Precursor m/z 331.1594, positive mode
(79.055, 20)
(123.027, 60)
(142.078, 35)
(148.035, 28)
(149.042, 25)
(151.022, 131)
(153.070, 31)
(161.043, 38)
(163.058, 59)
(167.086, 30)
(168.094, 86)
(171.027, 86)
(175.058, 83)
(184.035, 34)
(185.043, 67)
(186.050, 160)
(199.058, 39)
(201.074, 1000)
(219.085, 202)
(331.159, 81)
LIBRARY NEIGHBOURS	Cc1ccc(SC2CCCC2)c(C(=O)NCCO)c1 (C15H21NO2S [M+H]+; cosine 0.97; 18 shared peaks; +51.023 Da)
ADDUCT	[M+H]+
CANDIDATE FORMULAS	C17H22N4OS (+2.1 ppm), C14H28F2O2S2 (+6.8 ppm), C14H26N4OS2 (-8.1 ppm); 45 CHNOPSFCl formulas within 10 ppm
FORMULA	C17H22N4OS
FRAGMENTS	219.085 C13H15OS+, 201.074 C13H13S+, 186.050 C12H10S+, 185.043 C12H9S+, 175.058 C11H11S+, 171.027 C11H7S+, 151.022 C8H7OS+, 123.027 C7H7S+
SMILES	Cc1ccc(SC2CCCC2)c(C(=O)NCc2ncnn2C)c1
INSTRUMENT	Bruker timsTOF Pro 2
COLLISION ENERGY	stepped 20/40/60 eV
CCS	180.5
